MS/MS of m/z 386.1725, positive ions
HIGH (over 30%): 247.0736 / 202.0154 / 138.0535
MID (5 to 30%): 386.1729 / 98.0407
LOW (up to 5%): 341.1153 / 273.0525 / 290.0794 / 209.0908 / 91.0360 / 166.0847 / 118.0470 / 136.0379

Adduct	[M+H]+
Formula	C15H26F3N3O3S
Precursor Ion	C15H27F3N3O3S+
Fragments	341.1153 C13H20F3N2O3S+; 273.0525 C8H12F3N2O3S+; 202.0154 C5H7F3NO2S+; 138.0535 C5H7F3N+
Smiles	CN(C)S(=O)(=O)C1CN(C(=O)NCC2CC(C)(C)C2)CC1C(F)(F)F
Instrument	Bruker timsTOF Pro 2
Collision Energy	stepped 20/40/60 eV
Ccs	186.6
